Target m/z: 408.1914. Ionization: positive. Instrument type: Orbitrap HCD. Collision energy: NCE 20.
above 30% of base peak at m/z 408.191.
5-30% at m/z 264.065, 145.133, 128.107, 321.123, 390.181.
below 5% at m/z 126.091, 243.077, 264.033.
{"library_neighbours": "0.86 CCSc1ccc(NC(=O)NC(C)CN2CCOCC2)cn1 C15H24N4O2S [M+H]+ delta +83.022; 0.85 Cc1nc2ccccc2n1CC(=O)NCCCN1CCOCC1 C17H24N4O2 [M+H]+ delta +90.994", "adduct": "[M+H]+", "candidate_formulas": "C23H25N3O4 (-0.9 ppm), C16H31ClN5O3P (-2.9 ppm), C18H28F3N3O2S (-3.2 ppm), C13H26ClF4N7O (+4.4 ppm), C12H26F4N7O2P (+4.8 ppm); 52 CHNOPSFCl formulas within 5 ppm", "formula": "C23H25N3O4", "fragments": "390.181 C23H24N3O3+, 321.123 C19H17N2O3+, 264.065 C16H10NO3+, 145.133 C7H17N2O+, 128.107 C7H14NO+", "smiles": "O=C(Nc1ccccc1C(=O)NCCCN1CCOCC1)c1cc2ccccc2o1"}
